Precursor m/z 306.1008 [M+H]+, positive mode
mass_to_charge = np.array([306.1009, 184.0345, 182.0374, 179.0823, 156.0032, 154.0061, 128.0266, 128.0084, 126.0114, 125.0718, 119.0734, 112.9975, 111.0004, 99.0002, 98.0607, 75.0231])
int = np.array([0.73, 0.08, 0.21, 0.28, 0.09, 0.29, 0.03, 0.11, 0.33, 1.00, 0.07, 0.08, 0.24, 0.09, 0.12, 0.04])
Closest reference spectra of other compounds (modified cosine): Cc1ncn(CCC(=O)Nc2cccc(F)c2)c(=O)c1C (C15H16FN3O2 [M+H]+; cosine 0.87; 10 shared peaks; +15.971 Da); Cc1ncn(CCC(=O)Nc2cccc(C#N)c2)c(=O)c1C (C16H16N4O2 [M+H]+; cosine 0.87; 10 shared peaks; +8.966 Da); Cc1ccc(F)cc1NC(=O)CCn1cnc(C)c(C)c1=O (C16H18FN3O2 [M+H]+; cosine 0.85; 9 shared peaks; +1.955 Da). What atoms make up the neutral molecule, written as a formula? C15H16ClN3O2. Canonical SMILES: Cc1ncn(CCC(=O)Nc2cccc(Cl)c2)c(=O)c1C. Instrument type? Bruker timsTOF Pro 2. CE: 20/40/60 eV combined. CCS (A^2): 175.7.
